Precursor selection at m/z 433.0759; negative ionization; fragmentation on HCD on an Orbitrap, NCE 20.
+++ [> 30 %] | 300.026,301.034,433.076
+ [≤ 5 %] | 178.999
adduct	[M-H]-
neutral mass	434.0849
candidate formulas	C21H19FO7S (-0.9 ppm), C14H25ClFN2O6PS (-2.7 ppm), C20H18O11 (-4.0 ppm), C12H20ClFN4O10 (-4.7 ppm); 162 CHNOPSFCl formulas within 5 ppm
formula	C20H18O11
neutral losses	C5H8O4 (an anhydropentose) to 301.034
rdbe	12
name	Avicularin
smiles	O=c1c(OC2OC(CO)C(O)C2O)c(-c2ccc(O)c(O)c2)oc2cc(O)cc(O)c12
